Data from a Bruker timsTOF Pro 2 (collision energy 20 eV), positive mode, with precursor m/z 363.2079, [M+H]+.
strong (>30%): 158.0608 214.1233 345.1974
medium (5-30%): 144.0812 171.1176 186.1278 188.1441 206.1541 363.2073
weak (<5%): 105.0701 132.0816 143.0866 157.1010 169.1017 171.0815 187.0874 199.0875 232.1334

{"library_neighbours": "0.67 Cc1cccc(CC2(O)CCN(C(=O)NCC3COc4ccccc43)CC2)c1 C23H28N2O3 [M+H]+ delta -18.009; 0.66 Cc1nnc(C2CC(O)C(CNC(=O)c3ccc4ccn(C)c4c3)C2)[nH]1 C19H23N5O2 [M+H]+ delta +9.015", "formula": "C23H26N2O2", "rdbe": "12", "groups": "amide; alcohol; benzene ring; indole; piperidine", "name": "1-(6-methyl-1H-indole-2-carbonyl)-4-[(3-methylphenyl)methyl]piperidin-4-ol", "smiles": "Cc1cccc(CC2(O)CCN(C(=O)c3cc4ccc(C)cc4[nH]3)CC2)c1"}
